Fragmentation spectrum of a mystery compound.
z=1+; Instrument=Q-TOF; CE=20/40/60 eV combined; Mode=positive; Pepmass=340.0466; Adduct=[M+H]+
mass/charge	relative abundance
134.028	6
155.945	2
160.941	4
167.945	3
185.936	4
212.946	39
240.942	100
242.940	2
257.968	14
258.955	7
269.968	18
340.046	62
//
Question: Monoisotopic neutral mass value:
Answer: 339.0383
Question: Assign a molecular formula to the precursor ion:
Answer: C14H16BrFN3O+
Question: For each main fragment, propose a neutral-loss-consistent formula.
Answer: 269.968 C9H6BrFN3O+; 240.942 C8H3BrFN2O+; 212.946 C7H3BrFN2+
Question: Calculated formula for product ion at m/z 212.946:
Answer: C7H3BrFN2+
Question: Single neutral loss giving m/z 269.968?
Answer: C5H10
Question: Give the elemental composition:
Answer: C14H15BrFN3O
Question: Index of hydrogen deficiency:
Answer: 8
Question: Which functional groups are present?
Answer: amide, pyridine, pyrrolidine, imidazole, aryl fluoride, aryl bromide
Question: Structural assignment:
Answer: CC1CCN(C(=O)c2nc3ccc(Br)cn3c2F)C1C
Question: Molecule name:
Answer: 1-{6-bromo-3-fluoroimidazo[1,2-a]pyridine-2-carbonyl}-2,3-dimethylpyrrolidine
